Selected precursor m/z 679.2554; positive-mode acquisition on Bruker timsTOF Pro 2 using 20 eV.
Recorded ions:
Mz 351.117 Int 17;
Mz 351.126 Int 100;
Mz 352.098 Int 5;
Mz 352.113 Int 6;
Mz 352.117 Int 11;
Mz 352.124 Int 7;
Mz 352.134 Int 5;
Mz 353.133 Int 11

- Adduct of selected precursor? [2M+Na]+
- What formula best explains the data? C20H16N4O
- What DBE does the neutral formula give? 15
